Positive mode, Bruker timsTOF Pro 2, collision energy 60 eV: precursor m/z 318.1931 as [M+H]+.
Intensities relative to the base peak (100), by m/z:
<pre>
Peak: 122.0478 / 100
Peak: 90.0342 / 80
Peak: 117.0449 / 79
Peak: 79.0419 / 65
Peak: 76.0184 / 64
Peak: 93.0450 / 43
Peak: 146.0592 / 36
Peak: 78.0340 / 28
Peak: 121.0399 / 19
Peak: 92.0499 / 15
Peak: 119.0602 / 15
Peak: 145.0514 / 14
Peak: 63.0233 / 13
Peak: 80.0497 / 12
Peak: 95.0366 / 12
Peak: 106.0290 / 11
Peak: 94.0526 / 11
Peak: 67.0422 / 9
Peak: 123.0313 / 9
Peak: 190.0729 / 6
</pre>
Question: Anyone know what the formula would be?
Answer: C16H23N5O2
Question: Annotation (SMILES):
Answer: CC(C)(C)CCC(CO)NC(=O)c1cncc(-n2ccnn2)c1
